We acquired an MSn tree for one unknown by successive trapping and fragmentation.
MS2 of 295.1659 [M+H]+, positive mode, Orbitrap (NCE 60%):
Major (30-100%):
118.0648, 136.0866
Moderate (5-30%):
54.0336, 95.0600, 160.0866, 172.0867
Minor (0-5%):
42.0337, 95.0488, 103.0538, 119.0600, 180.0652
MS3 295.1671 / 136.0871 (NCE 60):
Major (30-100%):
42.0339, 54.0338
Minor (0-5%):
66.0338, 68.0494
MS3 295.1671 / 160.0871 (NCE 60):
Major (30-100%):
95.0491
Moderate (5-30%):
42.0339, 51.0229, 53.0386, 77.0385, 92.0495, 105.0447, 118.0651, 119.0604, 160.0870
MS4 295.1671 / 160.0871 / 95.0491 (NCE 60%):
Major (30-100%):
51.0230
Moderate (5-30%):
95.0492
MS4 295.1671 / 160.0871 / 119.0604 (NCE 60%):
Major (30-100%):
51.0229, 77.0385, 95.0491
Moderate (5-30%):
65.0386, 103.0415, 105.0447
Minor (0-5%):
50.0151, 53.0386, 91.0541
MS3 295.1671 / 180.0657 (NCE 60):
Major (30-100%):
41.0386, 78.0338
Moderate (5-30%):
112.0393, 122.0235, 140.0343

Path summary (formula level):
C16H19N6+, minus C9H9N3 gives C7H10N3+
C16H19N6+, minus C7H9N3 gives C9H10N3+, minus C2H3N gives C7H7N2+
Formula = C16H18N6
Smiles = C(Nc1cc(C)nc(C)n1)c1nnc(-c2ccccc2)n1C
Name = 2,6-dimethyl-N-[(4-methyl-5-phenyl-4H-1,2,4-triazol-3-yl)methyl]pyrimidin-4-amine
